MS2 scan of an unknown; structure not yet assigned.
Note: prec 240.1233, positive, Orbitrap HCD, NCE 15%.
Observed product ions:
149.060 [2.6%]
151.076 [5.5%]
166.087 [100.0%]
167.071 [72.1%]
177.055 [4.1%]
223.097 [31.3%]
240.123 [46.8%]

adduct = [M+H]+
formula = C12H17NO4
name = Methyldopate
smiles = CCOC(=O)C(C)(N)Cc1ccc(O)c(O)c1
